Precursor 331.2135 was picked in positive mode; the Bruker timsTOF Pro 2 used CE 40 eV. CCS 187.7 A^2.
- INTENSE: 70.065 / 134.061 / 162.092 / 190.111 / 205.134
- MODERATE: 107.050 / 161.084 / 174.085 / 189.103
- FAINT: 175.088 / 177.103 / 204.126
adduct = [M+H]+
formula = C18H26N4O2
fragments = 205.134 C12H17N2O+; 190.111 C11H14N2O+; 189.103 C11H13N2O+; 162.092 C10H12NO+; 161.084 C8H9N4+; 134.061 C8H8NO+; 107.050 C7H7O+; 70.065 C4H8N+
smiles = C1CN(c2cccc(OC)c2)CCN1Cc1noc(CC(C)C)n1
